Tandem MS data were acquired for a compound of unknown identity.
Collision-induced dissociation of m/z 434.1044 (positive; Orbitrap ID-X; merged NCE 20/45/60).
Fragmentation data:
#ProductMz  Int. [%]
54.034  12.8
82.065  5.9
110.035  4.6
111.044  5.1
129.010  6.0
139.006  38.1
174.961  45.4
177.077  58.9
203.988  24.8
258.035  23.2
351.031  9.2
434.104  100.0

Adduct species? [M+H]+
Neutral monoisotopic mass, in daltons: 433.0975
Assign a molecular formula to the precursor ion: C19H21ClN5O3S+
Which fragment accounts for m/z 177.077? C8H9N4O+
What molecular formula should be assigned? C19H20ClN5O3S
Note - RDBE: 12
Which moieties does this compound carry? sulfonamide, benzene ring, pyrrolidine, aryl chloride
What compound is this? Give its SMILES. c1cc(OCC2CCN(S(=O)(=O)c3ccccc3Cl)C2)nn2c(C3CC3)nnc12
